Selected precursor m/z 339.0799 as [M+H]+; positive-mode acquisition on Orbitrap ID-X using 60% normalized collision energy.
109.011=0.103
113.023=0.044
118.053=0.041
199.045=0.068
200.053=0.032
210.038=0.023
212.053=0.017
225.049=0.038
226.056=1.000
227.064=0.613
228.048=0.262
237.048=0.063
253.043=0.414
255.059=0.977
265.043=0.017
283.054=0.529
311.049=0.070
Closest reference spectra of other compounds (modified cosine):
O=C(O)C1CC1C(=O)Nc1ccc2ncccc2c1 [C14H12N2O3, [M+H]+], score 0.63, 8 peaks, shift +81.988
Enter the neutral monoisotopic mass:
338.0725
Which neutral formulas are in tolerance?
C18H14N2O3S (+0.3 ppm), C8H10ClF3N10 (-1.3 ppm), C26H10O (-1.6 ppm), C13H9F3N6O2 (-3.8 ppm), C8H20FN2O7PS (+4.0 ppm); 54 CHNOPSFCl formulas within 5 ppm
Predicted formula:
C18H14N2O3S
SMILES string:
O=C(Nc1ccc(-c2nc3ccccc3s2)cc1)C1=COCCO1
